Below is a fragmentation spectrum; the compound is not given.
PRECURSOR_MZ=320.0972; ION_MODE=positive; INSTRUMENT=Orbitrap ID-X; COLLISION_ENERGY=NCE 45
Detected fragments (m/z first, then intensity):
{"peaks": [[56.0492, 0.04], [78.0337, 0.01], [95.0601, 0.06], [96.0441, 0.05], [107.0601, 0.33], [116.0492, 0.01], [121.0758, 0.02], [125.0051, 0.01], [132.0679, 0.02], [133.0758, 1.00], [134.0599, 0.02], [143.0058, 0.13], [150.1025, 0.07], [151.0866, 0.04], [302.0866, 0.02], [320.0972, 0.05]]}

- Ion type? [M+H]+
- Best-fit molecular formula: C16H15ClFN3O
- Proposed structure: O=C(Cc1c(F)cccc1Cl)NC1CN(c2ccccn2)C1
